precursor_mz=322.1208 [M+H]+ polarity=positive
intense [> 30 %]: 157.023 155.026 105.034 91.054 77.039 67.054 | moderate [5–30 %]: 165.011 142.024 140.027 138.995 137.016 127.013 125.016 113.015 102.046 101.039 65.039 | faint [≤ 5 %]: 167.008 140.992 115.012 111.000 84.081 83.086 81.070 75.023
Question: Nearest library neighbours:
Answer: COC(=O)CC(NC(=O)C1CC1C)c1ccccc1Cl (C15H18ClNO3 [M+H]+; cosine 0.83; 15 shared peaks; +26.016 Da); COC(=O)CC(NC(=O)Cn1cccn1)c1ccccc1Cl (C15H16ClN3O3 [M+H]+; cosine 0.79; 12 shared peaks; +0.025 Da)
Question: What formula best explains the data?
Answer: C17H20ClNO3
Question: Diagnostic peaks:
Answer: 125.016 = chlorobenzyl, 91.054 = benzyl/tropylium, 77.039 = phenyl
Question: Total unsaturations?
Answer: 8
Question: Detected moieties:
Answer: ester; amide; methoxy; benzene ring; aryl chloride
Question: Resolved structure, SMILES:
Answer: COC(=O)CC(NC(=O)CC1C=CCC1)c1ccccc1Cl
Question: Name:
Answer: methyl 3-(2-chlorophenyl)-3-[2-(cyclopent-2-en-1-yl)acetamido]propanoate
Question: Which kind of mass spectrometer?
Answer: Bruker timsTOF Pro 2
Question: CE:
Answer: 60 eV
Question: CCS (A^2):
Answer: 170.0
